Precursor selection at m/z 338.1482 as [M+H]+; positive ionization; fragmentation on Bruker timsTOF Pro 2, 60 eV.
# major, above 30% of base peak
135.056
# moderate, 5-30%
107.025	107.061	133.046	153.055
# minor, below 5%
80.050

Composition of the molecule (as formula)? C17H18F3N3O. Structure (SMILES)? c1(C(F)(F)F)ccc(C(C)N(C)C(=O)c2cn3c(n2)CCC3)cc1.
